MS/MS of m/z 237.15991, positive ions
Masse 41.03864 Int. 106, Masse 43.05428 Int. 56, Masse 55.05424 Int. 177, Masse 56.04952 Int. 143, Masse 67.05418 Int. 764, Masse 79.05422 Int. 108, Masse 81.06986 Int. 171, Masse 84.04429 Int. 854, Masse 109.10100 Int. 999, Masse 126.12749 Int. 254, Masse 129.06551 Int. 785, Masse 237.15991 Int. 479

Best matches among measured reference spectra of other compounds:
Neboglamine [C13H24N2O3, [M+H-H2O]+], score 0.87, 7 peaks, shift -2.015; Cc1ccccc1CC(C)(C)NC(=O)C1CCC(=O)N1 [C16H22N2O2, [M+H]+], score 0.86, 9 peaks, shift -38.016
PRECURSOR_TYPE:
[M+H-H2O]+
What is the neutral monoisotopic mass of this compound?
254.1630
Anyone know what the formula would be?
C13H22N2O3
Which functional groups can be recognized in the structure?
amide; lactam; alcohol
Give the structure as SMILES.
CC1CCCC(O)(CNC(=O)C2CCC(=O)N2)C1
MS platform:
Orbitrap ID-X, MSn scans merged into one pseudo-MS2
CE:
stepped or merged NCE 20/30/40/60
